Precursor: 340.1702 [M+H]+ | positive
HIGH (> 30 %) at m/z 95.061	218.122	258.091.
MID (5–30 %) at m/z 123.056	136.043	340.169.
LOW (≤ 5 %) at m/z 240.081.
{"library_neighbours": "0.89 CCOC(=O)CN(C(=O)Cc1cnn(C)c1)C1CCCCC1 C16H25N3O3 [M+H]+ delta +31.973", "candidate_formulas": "C16H25N3O3S (+3.7 ppm), C18H23F2NO3 (-4.9 ppm), C21H25NOS (-8.1 ppm); 39 CHNOPSFCl formulas within 10 ppm", "formula": "C16H25N3O3S", "groups": "amide; sulfone; pyrazole", "smiles": "Cn1ccc(CC(=O)N(C2CCCCC2)C2CCS(=O)(=O)C2)n1", "instrument": "Bruker timsTOF Pro 2", "collision_energy": "20/40/60 eV combined", "ccs": "179.8"}
